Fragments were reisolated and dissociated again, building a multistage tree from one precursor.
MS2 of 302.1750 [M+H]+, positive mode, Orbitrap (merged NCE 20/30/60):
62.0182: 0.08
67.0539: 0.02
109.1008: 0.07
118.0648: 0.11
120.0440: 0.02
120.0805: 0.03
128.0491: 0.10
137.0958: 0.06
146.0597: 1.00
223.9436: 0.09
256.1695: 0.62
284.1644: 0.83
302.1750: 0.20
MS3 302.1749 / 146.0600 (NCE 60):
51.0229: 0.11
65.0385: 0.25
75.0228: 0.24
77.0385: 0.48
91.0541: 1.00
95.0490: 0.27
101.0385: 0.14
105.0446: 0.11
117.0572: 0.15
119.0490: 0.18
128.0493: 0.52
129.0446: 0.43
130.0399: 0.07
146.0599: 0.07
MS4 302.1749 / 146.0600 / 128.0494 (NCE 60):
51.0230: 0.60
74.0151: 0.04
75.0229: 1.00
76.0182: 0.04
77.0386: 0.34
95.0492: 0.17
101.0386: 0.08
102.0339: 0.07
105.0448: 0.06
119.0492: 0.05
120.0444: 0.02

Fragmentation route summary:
C18H24NO3+, minus C9H16O2 gives C9H8NO+, minus H2O gives C9H6N+
- Candidate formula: C18H23NO3
- Identify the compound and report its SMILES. CC1(C(=O)O)CCC(C(=O)N2CCc3ccccc32)C1(C)C
